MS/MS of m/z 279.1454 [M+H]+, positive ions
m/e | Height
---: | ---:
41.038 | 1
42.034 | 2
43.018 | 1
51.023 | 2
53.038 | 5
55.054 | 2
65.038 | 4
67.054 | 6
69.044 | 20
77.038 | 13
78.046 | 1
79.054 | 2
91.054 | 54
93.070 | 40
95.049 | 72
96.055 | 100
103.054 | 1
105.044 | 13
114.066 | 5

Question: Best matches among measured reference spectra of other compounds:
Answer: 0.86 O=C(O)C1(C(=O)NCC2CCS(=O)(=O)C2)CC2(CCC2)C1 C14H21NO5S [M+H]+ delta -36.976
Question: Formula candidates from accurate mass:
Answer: C13H18N4O3 (+0.8 ppm), C11H20F2N4S (+1.6 ppm), C10H19FN4O4 (-3.3 ppm); 5 CHNOPSFCl formulas within 5 ppm
Question: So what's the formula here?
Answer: C13H18N4O3
Question: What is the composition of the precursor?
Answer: C13H19N4O3+
Question: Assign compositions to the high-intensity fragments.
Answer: 96.055 C4H6N3+; 95.049 C6H7O+; 91.054 C7H7+
Question: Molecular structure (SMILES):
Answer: Cn1ncc(CNC(=O)C2(C(=O)O)CC3(CCC3)C2)n1
Question: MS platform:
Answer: Orbitrap ID-X
Question: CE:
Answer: NCE 60
